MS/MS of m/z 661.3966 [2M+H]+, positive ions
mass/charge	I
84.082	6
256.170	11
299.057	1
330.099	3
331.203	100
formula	C19H26N2O3
fragments	331.203 C19H27N2O3+, 256.170 C17H22NO+, 84.082 C5H10N+
name	2-({3-methyl-1-[2-(5,6,7,8-tetrahydronaphthalen-2-yl)acetyl]pyrrolidin-3-yl}amino)acetic acid
smiles	C1CCCc2ccc(CC(=O)N3CCC(C)(NCC(=O)O)C3)cc21
instrument	Bruker timsTOF Pro 2
collision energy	40 eV
ccs	248.2
